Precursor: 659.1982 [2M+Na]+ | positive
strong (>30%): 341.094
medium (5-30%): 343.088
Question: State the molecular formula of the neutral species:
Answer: C16H18N2O3S
Question: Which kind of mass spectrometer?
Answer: Bruker timsTOF Pro 2
Question: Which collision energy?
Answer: 20 eV
Question: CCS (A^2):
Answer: 251.4
